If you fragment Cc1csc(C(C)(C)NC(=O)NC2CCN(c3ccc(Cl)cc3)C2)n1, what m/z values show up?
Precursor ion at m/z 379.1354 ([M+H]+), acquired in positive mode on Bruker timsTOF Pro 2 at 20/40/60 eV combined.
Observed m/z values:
tall at m/z 140.0532 [C7H10NS+].
medium at m/z 157.0798 [C7H13N2S+],180.0578 [C10H11ClN+],183.0590 [C8H11N2OS+],197.0843 [C10H14ClN2+],379.1350 [C18H24ClN4OS+].
short at m/z 73.0107,100.0217 [C4H6NS+],223.0635 [C11H12ClN2O+].
CCS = 192.7
